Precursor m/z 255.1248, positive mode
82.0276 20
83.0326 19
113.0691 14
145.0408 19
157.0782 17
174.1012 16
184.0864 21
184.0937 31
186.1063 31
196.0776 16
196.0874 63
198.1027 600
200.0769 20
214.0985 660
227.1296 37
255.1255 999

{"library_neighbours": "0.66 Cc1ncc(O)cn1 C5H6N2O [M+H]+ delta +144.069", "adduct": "[M+H-H2O]+", "candidate_formulas": "C9H19F3N4S (-0.6 ppm), C14H16N4O2 (+2.8 ppm), C11H20N4O2S (-9.6 ppm); 19 CHNOPSFCl formulas within 10 ppm", "formula": "C14H16N4O2", "neutral_losses": "C2H3N (acetonitrile) to 214.0985", "smiles": "CC(=O)NCC(=O)Nc1ccccc1-n1nccc1C", "instrument": "Bruker timsTOF Pro 2", "collision_energy": "20 eV", "ccs": "152.0"}
